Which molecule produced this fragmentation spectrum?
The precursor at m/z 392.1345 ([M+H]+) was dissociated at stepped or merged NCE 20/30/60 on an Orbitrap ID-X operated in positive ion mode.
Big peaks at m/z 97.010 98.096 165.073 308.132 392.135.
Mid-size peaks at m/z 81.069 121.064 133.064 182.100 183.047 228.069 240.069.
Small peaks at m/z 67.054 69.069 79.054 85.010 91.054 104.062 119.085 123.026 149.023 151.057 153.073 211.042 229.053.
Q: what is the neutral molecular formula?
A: C20H25NO3S2
Q: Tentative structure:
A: CS(=O)(=O)c1ccc(CCC(=O)NCC2(c3cccs3)CCCC2)cc1
